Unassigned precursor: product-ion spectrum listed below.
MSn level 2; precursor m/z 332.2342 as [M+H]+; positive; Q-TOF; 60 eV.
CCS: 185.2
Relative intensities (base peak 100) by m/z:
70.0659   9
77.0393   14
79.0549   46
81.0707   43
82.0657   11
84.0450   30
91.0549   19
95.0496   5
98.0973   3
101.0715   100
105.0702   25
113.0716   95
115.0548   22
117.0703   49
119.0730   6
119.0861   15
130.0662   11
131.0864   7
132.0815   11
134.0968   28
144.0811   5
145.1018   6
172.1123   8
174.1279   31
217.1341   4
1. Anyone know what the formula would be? C19H29N3O2
2. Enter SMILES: CC(CNC(=O)NC(C)C1(CO)CC1)N1CCc2ccccc2C1
